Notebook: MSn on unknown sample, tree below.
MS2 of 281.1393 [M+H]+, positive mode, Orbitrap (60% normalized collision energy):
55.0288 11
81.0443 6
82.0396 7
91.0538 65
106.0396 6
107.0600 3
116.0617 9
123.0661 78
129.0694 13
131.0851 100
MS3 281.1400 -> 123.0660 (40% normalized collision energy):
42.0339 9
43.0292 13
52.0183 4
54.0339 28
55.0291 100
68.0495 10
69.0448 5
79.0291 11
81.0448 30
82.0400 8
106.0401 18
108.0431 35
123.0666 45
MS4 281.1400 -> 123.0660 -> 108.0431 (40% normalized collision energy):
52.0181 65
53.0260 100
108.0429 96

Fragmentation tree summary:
C16H17N4O+ -(C11H10O)-> C5H7N4+ -(CH3)-> C4H4N4+
FORMULA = C16H16N4O
SMILES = c12ccccc1CCC(C(=O)Nc1nn(C)cc1C#N)C2
